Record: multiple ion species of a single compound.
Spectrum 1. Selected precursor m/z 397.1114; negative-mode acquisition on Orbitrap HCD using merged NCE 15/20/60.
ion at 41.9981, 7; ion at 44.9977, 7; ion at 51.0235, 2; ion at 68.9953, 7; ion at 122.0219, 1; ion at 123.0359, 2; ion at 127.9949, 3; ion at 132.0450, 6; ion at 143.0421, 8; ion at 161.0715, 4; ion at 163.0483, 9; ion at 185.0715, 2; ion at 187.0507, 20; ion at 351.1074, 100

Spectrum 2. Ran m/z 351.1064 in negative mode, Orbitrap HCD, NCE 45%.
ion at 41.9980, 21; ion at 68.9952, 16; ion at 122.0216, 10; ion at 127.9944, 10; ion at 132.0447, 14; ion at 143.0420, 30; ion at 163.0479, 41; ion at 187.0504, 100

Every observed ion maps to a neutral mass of 352.1132 from 397.1114 as [M+HCOO]-, 352.1137 from 351.1064 as [M-H]-.
Which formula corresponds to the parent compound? C16H15F3N4O2
Which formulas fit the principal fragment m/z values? from the [M+HCOO]- precursor, 351.1074 C16H14F3N4O2-, 187.0507 C10H7N2O2-, 163.0483 C6H6F3N2-, 143.0421 C6H5F2N2-, 68.9953 CF3-
Output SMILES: Cc1nn(CC(F)(F)F)cc1C(=O)Nc1ccc2c(c1)C(=O)NCC2
